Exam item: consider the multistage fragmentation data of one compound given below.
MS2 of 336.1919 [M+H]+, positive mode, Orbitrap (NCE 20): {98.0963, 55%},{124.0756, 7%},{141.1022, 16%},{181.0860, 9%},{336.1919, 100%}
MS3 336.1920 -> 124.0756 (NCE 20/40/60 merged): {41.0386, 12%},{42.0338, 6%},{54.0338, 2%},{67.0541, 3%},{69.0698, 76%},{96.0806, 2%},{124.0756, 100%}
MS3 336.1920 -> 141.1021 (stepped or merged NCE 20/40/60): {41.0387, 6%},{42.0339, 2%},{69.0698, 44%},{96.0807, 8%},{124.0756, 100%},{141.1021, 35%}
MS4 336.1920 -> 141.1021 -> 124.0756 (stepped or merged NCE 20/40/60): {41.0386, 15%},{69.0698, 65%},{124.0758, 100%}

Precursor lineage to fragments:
C17H26N3O4+ -(C10H16N2O3)-> C7H10NO+
C17H26N3O4+ -(C10H13NO3)-> C7H13N2O+ -(H3N)-> C7H10NO+
Q: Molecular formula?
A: C17H25N3O4
Q: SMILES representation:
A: COc1cc(C=NNC(=O)CN2CCCCC2)cc(OC)c1OC
